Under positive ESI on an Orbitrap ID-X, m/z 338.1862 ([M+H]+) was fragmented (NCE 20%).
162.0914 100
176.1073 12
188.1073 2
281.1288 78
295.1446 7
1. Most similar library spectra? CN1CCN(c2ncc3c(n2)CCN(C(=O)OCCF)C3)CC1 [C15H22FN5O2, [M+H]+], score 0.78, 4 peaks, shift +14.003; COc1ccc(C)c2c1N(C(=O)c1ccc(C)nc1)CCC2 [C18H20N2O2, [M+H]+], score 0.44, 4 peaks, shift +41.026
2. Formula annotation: C20H23N3O2
3. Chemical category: Pyrroloindoles
4. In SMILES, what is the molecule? CN1CCC2(C)c3cc(OC(=O)Nc4ccccc4)ccc3N(C)C12
5. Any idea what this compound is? Phenserine
